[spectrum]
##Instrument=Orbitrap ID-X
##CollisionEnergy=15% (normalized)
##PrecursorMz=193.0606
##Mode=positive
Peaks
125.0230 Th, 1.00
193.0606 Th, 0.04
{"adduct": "[M+H]+", "formula": "C9H8N2O3", "smiles": "O=C(O)c1ccc(Cn2cccn2)o1"}
